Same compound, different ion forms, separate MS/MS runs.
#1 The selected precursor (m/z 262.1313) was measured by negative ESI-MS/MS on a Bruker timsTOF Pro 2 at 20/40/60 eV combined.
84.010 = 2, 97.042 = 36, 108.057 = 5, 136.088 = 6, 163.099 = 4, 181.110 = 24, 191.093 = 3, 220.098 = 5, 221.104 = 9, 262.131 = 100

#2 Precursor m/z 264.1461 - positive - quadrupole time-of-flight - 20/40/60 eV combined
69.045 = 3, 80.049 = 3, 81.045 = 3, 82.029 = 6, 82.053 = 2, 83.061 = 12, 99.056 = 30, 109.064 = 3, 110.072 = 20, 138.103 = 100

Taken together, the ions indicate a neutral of 263.1386 from 262.1313 as [M-H]-; 263.1388 from 264.1461 as [M+H]+.
Chemical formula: C12H17N5O2. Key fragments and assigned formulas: from the [M+H]+ precursor, 138.103 C7H12N3+; 110.072 C5H8N3+; 99.056 C4H7N2O+; 83.061 C4H7N2+; 82.029 C4H4NO+. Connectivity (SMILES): CCn1cc(NC(C)C(=O)Nc2cc(C)no2)cn1. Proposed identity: 2-[(1-ethyl-1H-pyrazol-4-yl)amino]-N-(3-methyl-1,2-oxazol-5-yl)propanamide.
